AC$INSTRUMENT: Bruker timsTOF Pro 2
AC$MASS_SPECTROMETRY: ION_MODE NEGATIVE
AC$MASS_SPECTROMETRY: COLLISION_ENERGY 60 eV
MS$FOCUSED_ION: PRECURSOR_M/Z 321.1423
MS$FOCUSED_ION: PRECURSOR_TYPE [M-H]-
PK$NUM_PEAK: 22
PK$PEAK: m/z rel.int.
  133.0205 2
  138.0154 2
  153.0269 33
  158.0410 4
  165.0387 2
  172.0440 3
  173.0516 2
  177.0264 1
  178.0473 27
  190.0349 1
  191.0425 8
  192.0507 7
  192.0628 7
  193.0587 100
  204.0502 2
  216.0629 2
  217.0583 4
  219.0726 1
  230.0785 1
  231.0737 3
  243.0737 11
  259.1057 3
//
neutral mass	322.1493
precursor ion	C17H19F2N2O2-
fragments	243.0737 C14H9F2N2-; 193.0587 C10H7F2N2-; 178.0473 C10H6F2N-
formula	C17H20F2N2O2
rdbe	8
groups	methoxy, aniline nitrogen, benzene ring, pyridine, aryl fluoride
smiles	COC1(CNc2cc(C)nc3c(F)c(F)ccc23)CCOCC1
name	7,8-difluoro-N-[(4-methoxyoxan-4-yl)methyl]-2-methylquinolin-4-amine
